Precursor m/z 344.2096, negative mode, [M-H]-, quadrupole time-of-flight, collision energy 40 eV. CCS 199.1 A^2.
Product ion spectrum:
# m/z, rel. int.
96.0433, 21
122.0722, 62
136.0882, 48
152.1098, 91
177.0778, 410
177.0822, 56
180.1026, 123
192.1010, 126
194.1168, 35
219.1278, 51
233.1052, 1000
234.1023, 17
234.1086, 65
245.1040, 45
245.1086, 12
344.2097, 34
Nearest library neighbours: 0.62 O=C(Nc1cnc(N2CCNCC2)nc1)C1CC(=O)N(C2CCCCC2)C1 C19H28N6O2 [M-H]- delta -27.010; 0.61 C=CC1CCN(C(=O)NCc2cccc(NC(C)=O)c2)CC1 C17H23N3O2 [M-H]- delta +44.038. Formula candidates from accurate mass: C18H27N5O2 (+1.2 ppm), C13H30F3N5S (-1.5 ppm), C18H32FNO2S (+9.0 ppm); 18 CHNOPSFCl formulas within 10 ppm. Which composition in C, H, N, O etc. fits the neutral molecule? C18H27N5O2. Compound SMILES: CN(C)c1nccc(CNC(=O)C2CC(=O)N(C3CCCCC3)C2)n1.
